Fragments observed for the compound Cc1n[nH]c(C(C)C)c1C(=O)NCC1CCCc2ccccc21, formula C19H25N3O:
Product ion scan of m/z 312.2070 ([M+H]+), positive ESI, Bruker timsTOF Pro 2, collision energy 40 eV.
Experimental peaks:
312.2079 27 C19H26N3O+
166.0983 15 C8H12N3O+
151.0872 76 C8H11N2O+
145.1019 100 C11H13+
143.0861 11 C11H11+
130.0785 14 C10H10+
125.1080 57 C7H13N2+
117.0704 49 C9H9+
109.0402 55 C5H5N2O+
105.0703 12 C8H9+
91.0551 16 C7H7+
83.0613 65 C4H7N2+
